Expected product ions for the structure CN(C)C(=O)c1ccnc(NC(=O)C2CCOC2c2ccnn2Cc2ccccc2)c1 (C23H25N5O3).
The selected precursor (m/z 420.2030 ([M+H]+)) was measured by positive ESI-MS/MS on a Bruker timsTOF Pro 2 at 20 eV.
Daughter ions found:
STRONG (>30%): 192.0775 [C9H10N3O2+]; 229.1344 [C14H17N2O+]; 420.2040 [C23H26N5O3+]
MEDIUM (5-30%): 91.0547 [C7H7+]; 166.0981 [C8H12N3O+]; 255.1133 [C15H15N2O2+]; 256.1452 [C15H18N3O+]; 282.1244
WEAK (<5%): 163.0506 [C8H7N2O2+]; 262.1193 [C13H16N3O3+]
Ion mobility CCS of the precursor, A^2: 194.8
